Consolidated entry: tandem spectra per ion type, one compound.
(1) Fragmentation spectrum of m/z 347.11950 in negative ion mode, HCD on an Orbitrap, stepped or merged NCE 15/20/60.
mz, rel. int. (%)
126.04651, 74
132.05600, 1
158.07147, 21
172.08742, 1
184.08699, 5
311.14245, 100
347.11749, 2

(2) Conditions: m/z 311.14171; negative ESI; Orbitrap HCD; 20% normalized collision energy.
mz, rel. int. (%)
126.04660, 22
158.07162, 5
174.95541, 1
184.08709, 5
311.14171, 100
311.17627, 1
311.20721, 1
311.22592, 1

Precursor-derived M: 312.1501 from 347.11950 as [M+Cl]-, 312.1490 from 311.14171 as [M-H]-.
Suggest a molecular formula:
C16H17FN6
Give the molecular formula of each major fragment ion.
from the [M+Cl]- precursor, 311.14245 C16H16FN6-
Translate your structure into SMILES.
Cc1ncnc(N2CCN(c3nc4ccccc4[nH]3)CC2)c1F
